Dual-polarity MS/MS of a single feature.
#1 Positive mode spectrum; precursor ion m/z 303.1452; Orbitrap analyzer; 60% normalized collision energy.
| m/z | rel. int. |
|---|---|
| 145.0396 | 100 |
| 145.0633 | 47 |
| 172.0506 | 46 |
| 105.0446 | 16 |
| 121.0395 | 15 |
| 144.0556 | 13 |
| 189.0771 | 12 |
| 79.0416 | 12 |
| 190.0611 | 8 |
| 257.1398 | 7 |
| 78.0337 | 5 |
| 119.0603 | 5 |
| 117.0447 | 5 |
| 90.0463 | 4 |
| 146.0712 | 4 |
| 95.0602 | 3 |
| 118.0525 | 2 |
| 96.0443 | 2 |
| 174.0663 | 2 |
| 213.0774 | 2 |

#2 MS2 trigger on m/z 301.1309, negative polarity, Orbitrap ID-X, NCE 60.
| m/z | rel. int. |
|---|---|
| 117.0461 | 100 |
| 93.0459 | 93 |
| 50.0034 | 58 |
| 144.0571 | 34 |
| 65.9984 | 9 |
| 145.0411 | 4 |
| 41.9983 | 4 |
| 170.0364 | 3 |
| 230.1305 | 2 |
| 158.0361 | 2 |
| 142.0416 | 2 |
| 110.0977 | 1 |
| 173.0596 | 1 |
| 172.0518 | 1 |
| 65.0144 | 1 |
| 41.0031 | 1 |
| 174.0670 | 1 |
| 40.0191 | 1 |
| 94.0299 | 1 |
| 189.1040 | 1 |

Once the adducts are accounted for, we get 302.1379 from 303.1452 as [M+H]+, 302.1382 from 301.1309 as [M-H]-.
formula: C15H18N4O3
fragments: from the [M+H]+ precursor, 189.0771 C9H9N4O+, 172.0506 C9H6N3O+, 145.0633 C8H7N3+, 144.0556 C8H6N3+, 79.0416 C5H5N+
smiles: CCC(C)C(NC(=O)c1cnn(-c2cccnc2)c1)C(=O)O
